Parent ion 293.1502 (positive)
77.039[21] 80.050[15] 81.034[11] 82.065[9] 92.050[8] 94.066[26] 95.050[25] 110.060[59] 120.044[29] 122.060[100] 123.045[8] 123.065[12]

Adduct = [M+H]+
Formula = C15H20N2O4
Fragments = 122.060 C7H8NO+, 120.044 C7H6NO+, 110.060 C6H8NO+, 95.050 C6H7O+, 94.066 C6H8N+
Groups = carboxylic acid; amide; tertiary amine; furan
Smiles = CN(C)CC1(C(=O)N2CCc3occc3C2C(=O)O)CC1
Instrument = Bruker timsTOF Pro 2
Collision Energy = 60 eV
Ccs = 162.0
